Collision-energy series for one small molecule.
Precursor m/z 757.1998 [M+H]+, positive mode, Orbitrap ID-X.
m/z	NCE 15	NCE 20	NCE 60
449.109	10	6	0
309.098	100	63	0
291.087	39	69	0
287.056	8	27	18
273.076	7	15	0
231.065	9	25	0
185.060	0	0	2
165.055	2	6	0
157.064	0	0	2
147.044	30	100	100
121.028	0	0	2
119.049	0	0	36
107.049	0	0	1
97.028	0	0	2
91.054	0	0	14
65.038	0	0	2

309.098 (C15H17O7+) rules the low-energy spectrum, and 147.044 (C9H7O2+) rules the high-energy one.
1. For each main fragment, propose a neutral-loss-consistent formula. 309.098 C15H17O7+, 291.087 C15H15O6+, 287.056 C15H11O6+, 273.076 C15H13O5+, 231.065 C13H11O4+, 147.044 C9H7O2+, 119.049 C8H7O+, 91.054 C7H7+
2. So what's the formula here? C36H36O18
3. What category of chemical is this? Flavonoid glycosides
4. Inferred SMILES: C(=Cc1ccc(O)cc1)C(=O)OC1C(Oc2c(-c3ccc(O)cc3)oc3cc(OC4OC(CO)C(O)C(O)C4O)cc(O)c3c2=O)OC(CO)C(O)C1O
5. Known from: Ononis vaginalis, Allium victorialis
